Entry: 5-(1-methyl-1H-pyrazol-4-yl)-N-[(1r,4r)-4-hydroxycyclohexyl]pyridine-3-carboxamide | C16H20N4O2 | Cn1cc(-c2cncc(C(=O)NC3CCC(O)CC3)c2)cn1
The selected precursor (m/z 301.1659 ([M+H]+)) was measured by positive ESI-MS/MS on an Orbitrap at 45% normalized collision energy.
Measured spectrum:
idx	m/e	height
1	96.0807	24
2	119.0604	20
3	158.0712	21
4	160.0869	193
5	176.0820	82
6	186.0663	98
7	188.0819	277
8	203.0928	1000
9	301.1661	150
